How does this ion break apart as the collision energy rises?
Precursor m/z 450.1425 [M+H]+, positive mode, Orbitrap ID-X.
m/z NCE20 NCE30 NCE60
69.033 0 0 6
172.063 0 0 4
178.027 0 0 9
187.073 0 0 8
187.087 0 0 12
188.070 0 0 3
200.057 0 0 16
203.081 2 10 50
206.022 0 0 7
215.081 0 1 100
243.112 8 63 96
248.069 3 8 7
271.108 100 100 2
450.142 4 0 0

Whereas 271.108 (C15H15N2O3+) is the most intense fragment under gentle conditions, 215.081 (C12H11N2O2+) prevails under harsh ones.
FORMULA	C22H19F4N3O3
SMILES	COc1ccc(-c2ccc(=O)n(CCCC(=O)Nc3ccc(F)c(C(F)(F)F)c3)n2)cc1
